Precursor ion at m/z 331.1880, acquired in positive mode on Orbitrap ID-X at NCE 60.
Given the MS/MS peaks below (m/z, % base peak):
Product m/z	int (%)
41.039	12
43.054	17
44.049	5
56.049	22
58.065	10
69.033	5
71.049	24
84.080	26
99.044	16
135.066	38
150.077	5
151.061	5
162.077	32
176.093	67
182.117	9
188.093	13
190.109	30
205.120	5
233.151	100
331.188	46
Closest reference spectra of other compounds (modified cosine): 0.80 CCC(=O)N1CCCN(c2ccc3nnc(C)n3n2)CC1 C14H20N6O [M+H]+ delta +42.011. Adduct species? [M+H]+. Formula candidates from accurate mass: C16H22N6O2 (+0.9 ppm), C13H26ClF3N4 (+2.8 ppm), C21H24F2O (+3.6 ppm); 17 CHNOPSFCl formulas within 5 ppm. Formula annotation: C16H22N6O2. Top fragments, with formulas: 233.151 C11H17N6+; 190.109 C9H12N5+; 176.093 C8H10N5+; 162.077 C7H8N5+; 135.066 C6H7N4+. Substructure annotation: amide. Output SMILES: Cc1nnc2ccc(N3CCCN(C(=O)C4CCOC4)CC3)nn12.
